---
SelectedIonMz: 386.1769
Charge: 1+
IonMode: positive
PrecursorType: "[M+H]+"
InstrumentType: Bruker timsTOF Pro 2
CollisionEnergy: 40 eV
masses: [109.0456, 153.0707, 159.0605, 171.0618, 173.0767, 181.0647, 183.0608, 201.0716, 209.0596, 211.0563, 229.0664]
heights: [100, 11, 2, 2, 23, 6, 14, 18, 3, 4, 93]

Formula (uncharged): C22H24FNO4
Which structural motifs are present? ester; amide; benzene ring; piperidine; aryl fluoride
Proposed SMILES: CCOC(=O)C1CCN(C(=O)c2cccc(OCc3ccc(F)cc3)c2)CC1
Name: ethyl 1-{3-[(4-fluorophenyl)methoxy]benzoyl}piperidine-4-carboxylate
